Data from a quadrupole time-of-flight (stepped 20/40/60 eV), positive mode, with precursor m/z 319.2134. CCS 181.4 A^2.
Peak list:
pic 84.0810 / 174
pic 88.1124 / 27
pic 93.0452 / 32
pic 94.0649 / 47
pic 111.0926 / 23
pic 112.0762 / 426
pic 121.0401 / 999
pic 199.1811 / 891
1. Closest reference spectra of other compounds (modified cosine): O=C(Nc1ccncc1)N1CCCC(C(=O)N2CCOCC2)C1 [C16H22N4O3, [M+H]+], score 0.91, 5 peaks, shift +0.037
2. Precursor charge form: [M+H]+
3. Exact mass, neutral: 318.2056
4. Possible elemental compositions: C17H26N4O2 (+1.7 ppm), C14H27FN4O3 (-1.9 ppm), C17H34OS2 (+3.2 ppm), C12H27ClN8 (+4.4 ppm); 13 CHNOPSFCl formulas within 10 ppm
5. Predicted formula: C17H26N4O2
6. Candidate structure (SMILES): CC(C)C(C)NC(=O)C1CCN(C(=O)Nc2ccncc2)CC1
7. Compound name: N4-(3-methylbutan-2-yl)-N1-(pyridin-4-yl)piperidine-1,4-dicarboxamide
